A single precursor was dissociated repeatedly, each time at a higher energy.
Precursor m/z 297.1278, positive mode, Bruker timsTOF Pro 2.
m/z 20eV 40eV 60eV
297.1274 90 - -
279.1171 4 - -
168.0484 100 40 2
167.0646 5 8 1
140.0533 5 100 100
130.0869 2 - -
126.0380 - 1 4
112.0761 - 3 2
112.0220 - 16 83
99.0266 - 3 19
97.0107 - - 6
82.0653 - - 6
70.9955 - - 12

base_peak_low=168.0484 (C8H10NOS+); base_peak_high=140.0533 (C7H10NS+)
ADDUCT	[M+H]+
FORMULA	C14H20N2O3S
SMILES	C1(NC(=O)CCCc2csc(C)n2)CCC(C(=O)O)C1
